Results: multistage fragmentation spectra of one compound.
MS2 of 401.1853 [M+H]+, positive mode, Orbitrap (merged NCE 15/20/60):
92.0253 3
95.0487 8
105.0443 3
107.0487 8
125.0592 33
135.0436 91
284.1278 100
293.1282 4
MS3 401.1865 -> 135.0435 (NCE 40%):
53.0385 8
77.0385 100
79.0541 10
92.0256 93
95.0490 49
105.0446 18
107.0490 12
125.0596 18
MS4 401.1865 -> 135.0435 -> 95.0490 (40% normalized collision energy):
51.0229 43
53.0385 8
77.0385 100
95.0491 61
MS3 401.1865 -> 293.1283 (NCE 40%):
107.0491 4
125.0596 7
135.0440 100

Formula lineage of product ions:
C25H25N2O3+ -(C17H18N2O)-> C8H7O2+ -(C2O)-> C6H7O+
C25H25N2O3+ -(C7H8O)-> C18H17N2O2+
{"formula": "C25H24N2O3", "name": "N-[2-(1H-indol-3-yl)-2-(4-methoxyphenyl)ethyl]-3-methoxybenzamide", "smiles": "COc1ccc(C(CNC(=O)c2cccc(OC)c2)c2c[nH]c3ccccc23)cc1"}
